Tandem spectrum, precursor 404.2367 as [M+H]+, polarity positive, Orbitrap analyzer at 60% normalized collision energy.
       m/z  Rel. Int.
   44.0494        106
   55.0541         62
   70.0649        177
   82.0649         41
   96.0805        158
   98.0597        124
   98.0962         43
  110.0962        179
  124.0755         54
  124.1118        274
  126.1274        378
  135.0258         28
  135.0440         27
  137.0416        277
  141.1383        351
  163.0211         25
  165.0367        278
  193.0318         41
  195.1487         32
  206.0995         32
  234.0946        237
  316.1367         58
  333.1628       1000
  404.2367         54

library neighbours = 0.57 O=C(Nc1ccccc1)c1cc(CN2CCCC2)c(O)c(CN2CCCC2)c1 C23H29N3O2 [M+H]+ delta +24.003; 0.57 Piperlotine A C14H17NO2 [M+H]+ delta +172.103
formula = C22H33N3O2S
smiles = CN1CCC(CCNC(=O)C2CCc3sc(C(=O)N4CCCC4)cc3C2)CC1
